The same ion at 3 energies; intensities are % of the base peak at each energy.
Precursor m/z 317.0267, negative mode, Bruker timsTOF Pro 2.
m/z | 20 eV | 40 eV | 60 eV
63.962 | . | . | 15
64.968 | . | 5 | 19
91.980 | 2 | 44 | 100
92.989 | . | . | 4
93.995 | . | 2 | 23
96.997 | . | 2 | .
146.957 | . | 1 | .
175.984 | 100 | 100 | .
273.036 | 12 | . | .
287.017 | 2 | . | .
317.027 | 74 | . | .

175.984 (C5H6NO2S2-) is most intense at low collision energy but is overtaken by 91.980 (CH2NO2S-) at high collision energy.
Q: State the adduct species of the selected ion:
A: [M-H]-
Q: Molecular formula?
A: C11H14N2O5S2
Q: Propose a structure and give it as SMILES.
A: CNS(=O)(=O)c1csc(C(=O)N2CCC(C(=O)O)C2)c1
